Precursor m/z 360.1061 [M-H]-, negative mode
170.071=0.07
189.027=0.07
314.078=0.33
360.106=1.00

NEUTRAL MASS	361.1150
CANDIDATE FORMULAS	C16H18F3NO5 (-0.9 ppm), C11H24NO10P (-1.1 ppm), C10H22F2N5O3PS (-4.2 ppm), C17H14F3N5O (-4.6 ppm); 44 CHNOPSFCl formulas within 5 ppm
FORMULA	C17H14F3N5O
FRAGMENTS	170.071 C10H8N3-
SMILES	Cc1cc2ncc3c(n2n1)CCN(C(=O)c1ccc(C(F)(F)F)nc1)C3
INSTRUMENT	Orbitrap ID-X
COLLISION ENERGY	NCE 20
